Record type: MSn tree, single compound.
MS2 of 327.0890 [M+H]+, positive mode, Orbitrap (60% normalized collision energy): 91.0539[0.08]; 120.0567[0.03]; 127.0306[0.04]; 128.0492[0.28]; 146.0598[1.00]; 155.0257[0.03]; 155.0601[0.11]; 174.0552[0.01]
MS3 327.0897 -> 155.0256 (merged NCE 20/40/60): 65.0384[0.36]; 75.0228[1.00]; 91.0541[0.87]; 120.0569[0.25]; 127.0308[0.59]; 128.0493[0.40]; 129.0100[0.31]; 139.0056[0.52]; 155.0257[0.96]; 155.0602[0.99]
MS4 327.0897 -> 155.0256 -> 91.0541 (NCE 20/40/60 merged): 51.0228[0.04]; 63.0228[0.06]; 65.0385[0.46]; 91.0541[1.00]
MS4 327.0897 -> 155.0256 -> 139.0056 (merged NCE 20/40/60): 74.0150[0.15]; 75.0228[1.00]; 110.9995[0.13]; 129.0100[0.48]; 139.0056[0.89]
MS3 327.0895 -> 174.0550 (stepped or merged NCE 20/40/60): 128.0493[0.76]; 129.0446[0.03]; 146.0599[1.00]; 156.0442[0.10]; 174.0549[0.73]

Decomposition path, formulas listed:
C18H16ClN2O2+ -(C10H8N2O)-> C8H8ClO+ -(CHClO)-> C7H7+
State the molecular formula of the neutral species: C18H15ClN2O2
Best-matching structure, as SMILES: O=C(NCCOc1ccc(Cl)cc1)c1ccc2ccccc2n1
